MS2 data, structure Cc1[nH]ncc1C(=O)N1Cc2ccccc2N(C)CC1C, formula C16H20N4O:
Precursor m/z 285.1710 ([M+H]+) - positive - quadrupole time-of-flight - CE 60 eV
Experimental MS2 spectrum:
small, up to 5%: 121.088 [C8H11N+] 130.065 [C9H8N+] 132.081 [C9H10N+]. medium, 5 to 30%: 144.081 [C10H10N+] 134.097 [C9H12N+] 145.088 [C10H11N+] 82.028 [C4H4NO+] 118.066 [C8H8N+] 91.054 [C7H7+] 120.081 [C8H10N+] 148.112 [C10H14N+] 106.065 [C7H8N+]. large, over 30%: 109.040 [C5H5N2O+].
CCS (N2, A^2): 163.2
